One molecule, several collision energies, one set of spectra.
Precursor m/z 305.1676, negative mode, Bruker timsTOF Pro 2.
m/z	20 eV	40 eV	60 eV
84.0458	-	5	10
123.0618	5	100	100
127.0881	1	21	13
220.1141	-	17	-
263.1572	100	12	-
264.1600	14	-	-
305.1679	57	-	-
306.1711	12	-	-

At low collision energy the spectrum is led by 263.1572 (C15H20FN2O-); at high energy, 123.0618 (C8H8F-) takes over.
Which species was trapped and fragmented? [M-H]-. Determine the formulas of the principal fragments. 263.1572 C15H20FN2O-, 220.1141 C13H15FNO-, 127.0881 C6H11N2O-, 123.0618 C8H8F-, 84.0458 C4H6NO-. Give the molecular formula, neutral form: C17H23FN2O2. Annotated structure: CC(=O)N1CCC(C)(C(=O)NCCc2ccc(F)cc2C)C1.
